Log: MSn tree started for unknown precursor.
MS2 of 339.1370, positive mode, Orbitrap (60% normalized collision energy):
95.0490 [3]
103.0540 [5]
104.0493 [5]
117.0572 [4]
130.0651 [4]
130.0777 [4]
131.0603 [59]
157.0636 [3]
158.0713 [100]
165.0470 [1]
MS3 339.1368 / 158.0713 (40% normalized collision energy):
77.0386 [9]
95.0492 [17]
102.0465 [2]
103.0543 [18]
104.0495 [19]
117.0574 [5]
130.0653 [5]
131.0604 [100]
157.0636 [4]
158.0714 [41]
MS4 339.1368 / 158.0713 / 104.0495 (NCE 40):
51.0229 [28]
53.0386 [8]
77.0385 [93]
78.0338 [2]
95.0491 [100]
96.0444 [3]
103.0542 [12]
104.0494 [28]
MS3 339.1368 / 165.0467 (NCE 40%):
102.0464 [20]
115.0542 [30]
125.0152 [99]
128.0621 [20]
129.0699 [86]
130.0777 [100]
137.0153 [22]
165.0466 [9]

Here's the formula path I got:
C19H20ClN4+, minus C10H12ClN gives C9H8N3+, minus C2H2N2 gives C7H6N+
C19H20ClN4+, minus C9H10N4 gives C10H10Cl+
Q: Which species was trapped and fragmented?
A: [M+H]+
Q: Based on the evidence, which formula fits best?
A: C19H19ClN4
Q: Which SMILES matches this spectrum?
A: Clc1cccc(C2(CNC(c3ccccc3)c3ncn[nH]3)CC2)c1
Q: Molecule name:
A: {[1-(3-chlorophenyl)cyclopropyl]methyl}[phenyl(4H-1,2,4-triazol-3-yl)methyl]amine
